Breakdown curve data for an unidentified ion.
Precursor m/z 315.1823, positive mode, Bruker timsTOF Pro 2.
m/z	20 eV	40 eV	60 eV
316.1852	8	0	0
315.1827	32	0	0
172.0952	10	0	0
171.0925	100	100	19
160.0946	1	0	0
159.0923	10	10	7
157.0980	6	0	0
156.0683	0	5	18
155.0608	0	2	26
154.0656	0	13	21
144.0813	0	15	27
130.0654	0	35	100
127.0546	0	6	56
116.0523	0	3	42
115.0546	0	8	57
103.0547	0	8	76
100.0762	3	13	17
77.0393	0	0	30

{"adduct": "[M+H]+", "fragments": "171.0925 C11H11N2+, 159.0923 C10H11N2+, 156.0683 C10H8N2+, 155.0608 C10H7N2+, 154.0656 C11H8N+, 100.0762 C5H10NO+, 77.0393 C6H5+", "formula": "C17H22N4O2", "smiles": "c1cccc(-c2nn(C)cc2CNC(=O)C2CN(C)CCO2)c1"}
